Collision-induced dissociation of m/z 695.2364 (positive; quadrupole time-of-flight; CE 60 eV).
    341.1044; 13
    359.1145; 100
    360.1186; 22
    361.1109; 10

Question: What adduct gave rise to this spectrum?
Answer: [2M+Na]+
Question: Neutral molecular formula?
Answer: C17H21ClN2O3
